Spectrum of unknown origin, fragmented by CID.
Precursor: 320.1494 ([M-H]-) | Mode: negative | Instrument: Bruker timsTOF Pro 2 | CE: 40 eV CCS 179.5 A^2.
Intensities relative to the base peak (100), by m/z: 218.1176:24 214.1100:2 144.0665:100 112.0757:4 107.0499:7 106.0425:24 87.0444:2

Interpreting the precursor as [M-H]- gives M = 320.1494 + 1.0073, i.e. 321.1567 Da.
10 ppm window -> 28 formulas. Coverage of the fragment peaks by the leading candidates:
C10H20FN7O4 +1.9 ppm, 100%
C17H23NO5 -2.9 ppm, 97%
C13H19N7O3 +5.4 ppm, 100%
Coverage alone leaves C17H23NO5 and C13H19N7O3 tied. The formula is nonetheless C17H23NO5 (-2.9 ppm, RDBE 7).
Fragment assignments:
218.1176 C13H16NO2-, loss of C4H6O3
144.0665 C6H10NO3-, loss of C11H12O2
112.0757 C6H10NO-, loss of C11H12O4
107.0499 C7H7O-, loss of C10H15NO4
106.0425 C7H6O-, loss of C10H16NO4
Observed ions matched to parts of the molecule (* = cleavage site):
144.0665 *N1CCOC(C)(C(=O)O)C1
107.0499 *Cc1ccc(O)cc1
106.0425 *Cc1ccc(O)cc1
Result: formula C17H23NO5, SMILES OC(=O)C1(C)CN(C(=O)C(C)(C)Cc2ccc(O)cc2)CCO1
Note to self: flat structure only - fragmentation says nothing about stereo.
